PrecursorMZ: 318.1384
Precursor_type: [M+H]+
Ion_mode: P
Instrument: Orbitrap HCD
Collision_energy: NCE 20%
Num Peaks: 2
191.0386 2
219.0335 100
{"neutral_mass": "317.1310", "formula": "C15H19N5OS", "smiles": "O=C(CSc1ccc(-n2cccn2)nn1)NC1CCCCC1"}
